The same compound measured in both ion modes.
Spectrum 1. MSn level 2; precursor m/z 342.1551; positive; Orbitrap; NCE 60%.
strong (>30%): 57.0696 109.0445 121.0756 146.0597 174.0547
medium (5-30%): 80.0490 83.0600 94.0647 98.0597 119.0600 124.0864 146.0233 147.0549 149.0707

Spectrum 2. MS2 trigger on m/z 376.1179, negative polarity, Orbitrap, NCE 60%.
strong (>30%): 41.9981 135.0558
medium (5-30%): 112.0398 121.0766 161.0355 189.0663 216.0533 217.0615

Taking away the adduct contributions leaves 341.1478 from 342.1551 as [M+H]+; 341.1485 from 376.1179 as [M+Cl]-.
1. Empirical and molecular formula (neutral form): C17H19N5O3
2. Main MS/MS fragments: from the [M+Cl]- precursor, 217.0615 C11H9N2O3-; 189.0663 C10H9N2O2-; 135.0558 C7H7N2O-; 121.0766 C7H9N2-; 41.9981 CNO-
3. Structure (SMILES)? CN1C(=O)CC(C(=O)Nc2cccc(C(N)=O)c2)C1c1ccnn1C
